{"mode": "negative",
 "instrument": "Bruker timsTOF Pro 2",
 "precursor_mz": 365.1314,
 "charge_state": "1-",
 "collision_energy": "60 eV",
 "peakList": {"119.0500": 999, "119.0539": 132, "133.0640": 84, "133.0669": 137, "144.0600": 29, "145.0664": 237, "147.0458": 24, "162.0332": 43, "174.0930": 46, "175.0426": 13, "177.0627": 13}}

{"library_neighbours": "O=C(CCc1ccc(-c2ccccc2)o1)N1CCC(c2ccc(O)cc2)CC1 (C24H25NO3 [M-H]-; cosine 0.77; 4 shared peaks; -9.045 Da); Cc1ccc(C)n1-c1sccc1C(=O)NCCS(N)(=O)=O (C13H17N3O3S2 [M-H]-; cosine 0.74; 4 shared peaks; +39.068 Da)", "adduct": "[M-H]-", "formula": "C21H19FN2O3", "smiles": "C1(c2ccc(O)cc2)CCN(C(=O)c2cc(-c3cccc(F)c3)no2)CC1"}
